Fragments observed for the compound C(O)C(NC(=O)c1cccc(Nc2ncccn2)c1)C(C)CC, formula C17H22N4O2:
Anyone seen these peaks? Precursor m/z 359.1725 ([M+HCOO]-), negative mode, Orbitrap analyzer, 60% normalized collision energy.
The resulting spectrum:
ABUNDANT (over 30%): [44.998]
LESS ABUNDANT (5 to 30%): [170.071, 41.998 [CNO-]]
LOW ABUNDANCE (up to 5%): [254.080, 283.155 [C16H19N4O-], 198.066, 311.150]
